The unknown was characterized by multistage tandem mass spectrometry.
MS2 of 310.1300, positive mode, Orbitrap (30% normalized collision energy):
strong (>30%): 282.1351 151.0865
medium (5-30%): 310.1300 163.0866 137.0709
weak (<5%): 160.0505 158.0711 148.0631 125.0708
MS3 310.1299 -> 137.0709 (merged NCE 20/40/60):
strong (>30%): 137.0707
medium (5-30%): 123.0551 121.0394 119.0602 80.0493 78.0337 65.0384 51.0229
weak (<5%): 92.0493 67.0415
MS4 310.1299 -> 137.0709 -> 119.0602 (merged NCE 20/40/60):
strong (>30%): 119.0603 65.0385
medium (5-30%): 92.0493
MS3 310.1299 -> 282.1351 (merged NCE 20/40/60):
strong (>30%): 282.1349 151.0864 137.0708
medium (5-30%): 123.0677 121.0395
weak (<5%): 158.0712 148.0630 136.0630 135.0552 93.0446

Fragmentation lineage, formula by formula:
C16H16N5O2+ -(C9H7N3O)-> C7H9N2O+ -(H2O)-> C7H7N2+
C16H16N5O2+ -(CO)-> C15H16N5O+
{"adduct": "[M+H]+", "formula": "C16H15N5O2", "smiles": "c1(C#N)ccc(N2CCN(c3ccnc(OC)c3)C(=O)C2)nc1"}
